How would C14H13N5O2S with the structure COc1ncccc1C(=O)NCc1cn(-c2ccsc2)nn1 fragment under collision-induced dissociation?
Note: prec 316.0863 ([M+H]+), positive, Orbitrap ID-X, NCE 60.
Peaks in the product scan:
53.0383 62
65.0382 48
78.0335 82 (C5H4N+)
80.0491 270 (C5H6N+)
96.0440 370 (C5H6NO+)
108.0441 70 (C6H6NO+)
109.0104 412
112.0214 22
124.0391 57 (C6H6NO2+)
135.0550 31 (C7H7N2O+)
136.0213 153
136.0391 1000 (C7H6NO2+)
140.0340 30
154.0498 480
166.0436 22 (C7H8N3S+)
